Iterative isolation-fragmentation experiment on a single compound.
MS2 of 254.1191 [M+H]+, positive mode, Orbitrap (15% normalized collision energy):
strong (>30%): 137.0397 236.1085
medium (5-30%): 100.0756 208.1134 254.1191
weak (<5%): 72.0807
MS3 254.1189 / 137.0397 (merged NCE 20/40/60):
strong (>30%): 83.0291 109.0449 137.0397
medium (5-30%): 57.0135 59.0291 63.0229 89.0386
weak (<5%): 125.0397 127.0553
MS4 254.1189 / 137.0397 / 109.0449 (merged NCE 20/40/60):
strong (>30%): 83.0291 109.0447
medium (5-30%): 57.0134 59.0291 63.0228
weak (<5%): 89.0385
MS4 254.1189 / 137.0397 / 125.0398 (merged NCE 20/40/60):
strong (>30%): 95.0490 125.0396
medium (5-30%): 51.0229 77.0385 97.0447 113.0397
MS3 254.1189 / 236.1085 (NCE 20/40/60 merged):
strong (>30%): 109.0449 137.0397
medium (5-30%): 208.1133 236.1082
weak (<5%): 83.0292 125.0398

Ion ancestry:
C13H17FNO3+, minus C5H11NO2 gives C8H6FO+, minus CO gives C7H6F+
C13H17FNO3+, minus C5H11NO2 gives C8H6FO+, minus C gives C7H6FO+
C13H17FNO3+, minus H2O gives C13H15FNO2+
Question: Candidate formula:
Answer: C13H16FNO3
Question: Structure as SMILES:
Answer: Cc1cc(F)ccc1C(=O)NCC(C)(C)C(=O)O
